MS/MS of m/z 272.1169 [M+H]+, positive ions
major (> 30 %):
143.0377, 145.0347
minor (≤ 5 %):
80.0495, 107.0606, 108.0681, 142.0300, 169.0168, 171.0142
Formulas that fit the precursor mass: C12H18ClN3O2 (+3.2 ppm), C11H18N3O3P (+3.9 ppm), C10H22FNO2S2 (+7.5 ppm), C15H14FN3O (-9.1 ppm); 21 CHNOPSFCl formulas within 10 ppm
Molecular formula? C12H18ClN3O2
Identify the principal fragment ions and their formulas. 169.0168 C7H6ClN2O+; 143.0377 C6H8ClN2+; 108.0681 C6H8N2+
Structure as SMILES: Cc1nccc(NC(=O)NC(CO)C(C)C)c1Cl
Which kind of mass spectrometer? Bruker timsTOF Pro 2
Which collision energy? 40 eV
CCS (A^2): 162.5
